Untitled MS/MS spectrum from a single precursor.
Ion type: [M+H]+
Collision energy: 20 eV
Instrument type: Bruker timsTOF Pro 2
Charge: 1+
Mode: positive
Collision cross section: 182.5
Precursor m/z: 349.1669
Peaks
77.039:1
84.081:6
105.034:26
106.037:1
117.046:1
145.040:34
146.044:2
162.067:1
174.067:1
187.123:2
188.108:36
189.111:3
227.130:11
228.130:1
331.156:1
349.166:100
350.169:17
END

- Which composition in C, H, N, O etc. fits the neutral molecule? C20H20N4O2
- 2D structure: O=C(NC1CCN(C(=O)c2ccccc2)CC1)c1cc2cccn2cn1
